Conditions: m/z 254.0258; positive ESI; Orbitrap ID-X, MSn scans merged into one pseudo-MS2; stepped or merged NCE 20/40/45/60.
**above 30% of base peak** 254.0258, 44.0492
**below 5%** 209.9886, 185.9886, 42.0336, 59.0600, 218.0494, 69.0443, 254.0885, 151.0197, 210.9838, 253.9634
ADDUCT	[M+H]+
FORMULA	C9H8ClN5S
CLASS	Organoheterocyclic compounds / Benzothiadiazoles
SMILES	c1cc2nsnc2c(NC2=NCCN2)c1Cl
NAME	tizanidine
